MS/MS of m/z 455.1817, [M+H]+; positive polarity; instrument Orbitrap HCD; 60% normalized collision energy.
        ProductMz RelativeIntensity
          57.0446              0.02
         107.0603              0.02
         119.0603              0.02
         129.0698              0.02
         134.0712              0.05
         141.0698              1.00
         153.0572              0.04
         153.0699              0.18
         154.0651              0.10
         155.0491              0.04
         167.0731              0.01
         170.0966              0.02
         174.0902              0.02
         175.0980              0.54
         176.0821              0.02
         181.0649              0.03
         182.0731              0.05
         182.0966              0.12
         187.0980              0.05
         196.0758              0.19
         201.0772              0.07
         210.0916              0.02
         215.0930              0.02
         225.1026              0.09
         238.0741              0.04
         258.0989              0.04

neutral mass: 454.1753
formula: C25H22N6O3
rdbe: 18
groups: amide, imide, urea, benzene ring
smiles: Cc1nc(-c2ccc(NC(=O)CN3C(=O)NC(C)(c4ccc5ccccc5c4)C3=O)cc2)n[nH]1
